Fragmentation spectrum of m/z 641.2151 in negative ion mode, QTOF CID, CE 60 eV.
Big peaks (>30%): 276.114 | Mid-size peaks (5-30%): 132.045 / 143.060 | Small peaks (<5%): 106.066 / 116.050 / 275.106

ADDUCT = [2M-H]-
NEUTRAL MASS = 321.1113
FORMULA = C18H15N3O3
FRAGMENTS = 276.114 C17H14N3O-; 143.060 C9H7N2-; 132.045 C8H6NO-
SMILES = O=C(O)Cc1cccc(NC(=O)c2ccc(-n3ccnc3)cc2)c1
NAME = 2-{3-[4-(1H-imidazol-1-yl)benzamido]phenyl}acetic acid
